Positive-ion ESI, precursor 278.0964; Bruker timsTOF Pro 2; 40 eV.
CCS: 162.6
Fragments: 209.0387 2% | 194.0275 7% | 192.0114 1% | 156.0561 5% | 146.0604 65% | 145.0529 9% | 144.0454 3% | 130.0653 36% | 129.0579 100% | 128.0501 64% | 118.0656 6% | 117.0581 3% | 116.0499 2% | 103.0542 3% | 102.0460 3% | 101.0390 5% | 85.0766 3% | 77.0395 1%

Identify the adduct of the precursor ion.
[M+H]+
How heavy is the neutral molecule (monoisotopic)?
277.0885
Candidate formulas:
C7H14F3N3O5 (+2.1 ppm), C13H15N3O2S (+2.3 ppm), C18H12FNO (-4.2 ppm), C7H15ClF3N5O (-9.4 ppm); 31 CHNOPSFCl formulas within 10 ppm
What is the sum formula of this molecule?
C13H15N3O2S
Can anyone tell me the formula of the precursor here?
C13H16N3O2S+
Formula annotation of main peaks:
130.0653 C9H8N+, 129.0579 C9H7N+, 128.0501 C9H6N+
How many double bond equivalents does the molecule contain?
8
Tentative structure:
NC1CCN(S(=O)(=O)c2cccc3cnccc23)C1
